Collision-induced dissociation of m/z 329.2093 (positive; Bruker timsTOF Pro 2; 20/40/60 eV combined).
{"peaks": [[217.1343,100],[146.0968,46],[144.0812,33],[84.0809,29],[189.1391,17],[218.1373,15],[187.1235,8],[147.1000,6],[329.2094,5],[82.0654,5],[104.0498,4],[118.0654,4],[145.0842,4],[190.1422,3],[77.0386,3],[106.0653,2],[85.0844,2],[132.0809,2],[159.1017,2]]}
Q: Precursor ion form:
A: [M+H]+
Q: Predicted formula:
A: C17H24N6O
Q: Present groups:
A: lactam, tertiary amine, benzene ring
Q: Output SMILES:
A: C1CCC(N(C)Cc2nnnn2CCC)C(=O)N1c1ccccc1
